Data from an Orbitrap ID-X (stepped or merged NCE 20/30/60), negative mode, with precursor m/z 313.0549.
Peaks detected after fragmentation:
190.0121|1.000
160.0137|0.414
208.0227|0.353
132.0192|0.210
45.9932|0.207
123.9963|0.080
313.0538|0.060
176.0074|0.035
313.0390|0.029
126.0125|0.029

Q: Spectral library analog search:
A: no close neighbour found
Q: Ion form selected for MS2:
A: [M-H]-
Q: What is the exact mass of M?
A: 314.0627
Q: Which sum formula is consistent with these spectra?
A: C12H9F3N4O3
Q: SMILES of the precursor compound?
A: Cn1ccc(NC(=O)c2ccc(C(F)(F)F)cc2[N+](=O)[O-])n1
